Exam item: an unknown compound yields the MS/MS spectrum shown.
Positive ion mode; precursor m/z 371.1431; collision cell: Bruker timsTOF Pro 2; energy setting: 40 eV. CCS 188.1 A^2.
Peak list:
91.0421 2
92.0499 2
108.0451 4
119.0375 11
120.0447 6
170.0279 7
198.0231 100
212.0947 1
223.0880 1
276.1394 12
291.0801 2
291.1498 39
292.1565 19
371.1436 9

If [M+H]+ is correct, the neutral compound is 371.1431 - 1.0073 = 370.1358 Da.
For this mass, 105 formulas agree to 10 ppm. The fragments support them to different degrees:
C17H23FN2O4S -1.2 ppm, 100%
C20H22N2O3S +1.9 ppm, 100%
C10H23FN8O2S2 -3.0 ppm, 96%
Rather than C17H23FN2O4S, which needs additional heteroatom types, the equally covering C20H22N2O3S is selected (+1.9 ppm, RDBE 11).
Product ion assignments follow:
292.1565 C19H20N2O+, loss of CH3O2S
291.1498 C19H19N2O+, loss of CH4O2S
276.1394 C19H18NO+, loss of CH5NO2S
198.0231 C8H8NO3S+, loss of C12H15N
170.0279 C7H8NO2S+, loss of C13H15NO
120.0447 C7H6NO+, loss of C13H17NO2S
119.0375 C7H5NO+, loss of C13H18NO2S
Each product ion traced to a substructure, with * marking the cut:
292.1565 *Nc1cccc(C(=O)N2CC3(CCCC3)c3ccccc32)c1
291.1498 *Nc1cccc(C(=O)N2CC3(CCCC3)c3ccccc32)c1
276.1394 *c1cccc(C(=O)N2CC3(CCCC3)c3ccccc32)c1
198.0231 *C(=O)c1cccc(NS(C)(=O)=O)c1
The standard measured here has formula C20H22N2O3S and structure CS(=O)(=O)Nc1cccc(C(=O)N2CC3(CCCC3)c3ccccc32)c1.
